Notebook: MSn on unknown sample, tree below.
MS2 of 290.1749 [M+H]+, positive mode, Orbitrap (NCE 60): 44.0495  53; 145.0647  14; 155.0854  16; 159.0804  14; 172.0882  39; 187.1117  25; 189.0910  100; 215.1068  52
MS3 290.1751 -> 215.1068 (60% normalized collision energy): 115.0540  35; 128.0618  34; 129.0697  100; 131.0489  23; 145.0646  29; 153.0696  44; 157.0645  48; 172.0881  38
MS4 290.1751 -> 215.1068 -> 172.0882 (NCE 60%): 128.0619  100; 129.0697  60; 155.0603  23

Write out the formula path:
C17H24NO3+ -(C3H9NO)-> C14H15O2+ -(C2H3O)-> C12H12O+
{"formula": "C17H23NO3", "smiles": "COc1ccc2c3c1OC1CC(O)CCC31CCN(C)C2", "name": "Lycoramine"}
